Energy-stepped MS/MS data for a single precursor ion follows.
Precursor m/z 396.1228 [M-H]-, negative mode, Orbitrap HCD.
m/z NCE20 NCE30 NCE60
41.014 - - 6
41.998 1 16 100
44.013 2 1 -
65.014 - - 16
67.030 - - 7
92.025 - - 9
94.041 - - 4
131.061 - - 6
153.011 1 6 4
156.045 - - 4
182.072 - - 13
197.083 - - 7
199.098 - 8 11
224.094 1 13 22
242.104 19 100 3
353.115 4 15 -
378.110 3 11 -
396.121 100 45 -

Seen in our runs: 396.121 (C20H19ClN5O2-) tops the low-energy scan, 41.998 (CNO-) tops the high-energy scan.
Q: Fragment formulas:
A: 378.110 C20H17ClN5O-, 353.115 C19H18ClN4O-, 242.104 C12H12N5O-, 224.094 C12H10N5-, 199.098 C11H11N4-, 182.072 C11H8N3-, 41.998 CNO-
Q: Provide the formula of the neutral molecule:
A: C20H20ClN5O2
Q: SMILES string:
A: NC(=O)c1cnc(NCCc2ccc(O)c(Cl)c2)nc1NCc1ccccc1
